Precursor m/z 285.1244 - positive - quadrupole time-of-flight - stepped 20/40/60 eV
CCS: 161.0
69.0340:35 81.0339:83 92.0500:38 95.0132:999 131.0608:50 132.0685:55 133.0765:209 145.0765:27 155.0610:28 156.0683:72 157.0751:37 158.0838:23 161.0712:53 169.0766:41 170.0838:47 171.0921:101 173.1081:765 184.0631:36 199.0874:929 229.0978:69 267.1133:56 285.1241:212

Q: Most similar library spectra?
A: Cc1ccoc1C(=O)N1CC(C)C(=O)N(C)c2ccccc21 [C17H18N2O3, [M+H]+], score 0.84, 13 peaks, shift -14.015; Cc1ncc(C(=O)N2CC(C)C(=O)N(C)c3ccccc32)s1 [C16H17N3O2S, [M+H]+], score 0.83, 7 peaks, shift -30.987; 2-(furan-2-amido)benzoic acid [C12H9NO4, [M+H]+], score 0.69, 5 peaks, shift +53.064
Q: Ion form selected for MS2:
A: [M+H]+
Q: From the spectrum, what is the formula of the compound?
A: C16H16N2O3
Q: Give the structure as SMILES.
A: CC1CN(C(=O)c2ccco2)c2ccccc2N(C)C1=O
